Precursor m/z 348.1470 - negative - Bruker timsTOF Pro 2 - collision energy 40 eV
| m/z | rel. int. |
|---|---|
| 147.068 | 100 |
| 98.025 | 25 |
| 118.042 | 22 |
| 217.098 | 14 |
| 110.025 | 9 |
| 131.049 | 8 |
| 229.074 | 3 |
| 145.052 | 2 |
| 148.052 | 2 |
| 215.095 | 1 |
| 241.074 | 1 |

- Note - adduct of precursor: [M-H]-
- Neutral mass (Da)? 349.1539
- Formulas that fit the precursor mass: C19H19N5O2 (+1.2 ppm), C9H25F2N7OS2 (+3.6 ppm), C12H24FN7S2 (+6.9 ppm), C13H23F4NO5 (+8.7 ppm), C17H29Cl2NO2 (-9.3 ppm); 54 CHNOPSFCl formulas within 10 ppm
- Formula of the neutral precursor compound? C19H19N5O2
- Ion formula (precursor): C19H18N5O2-
- Structure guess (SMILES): O=C(NCc1nc2cccnc2[nH]1)C1CC(=O)N(Cc2ccccc2)C1
